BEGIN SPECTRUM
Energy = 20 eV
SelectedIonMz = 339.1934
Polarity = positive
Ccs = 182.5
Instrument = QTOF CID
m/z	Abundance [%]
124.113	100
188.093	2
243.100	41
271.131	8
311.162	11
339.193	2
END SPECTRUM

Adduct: [M+H]+
Formula: C18H22N6O
Smiles: Cc1cc(C)n2ncc(-c3noc(C4CCN4C4CCCC4)n3)c2n1
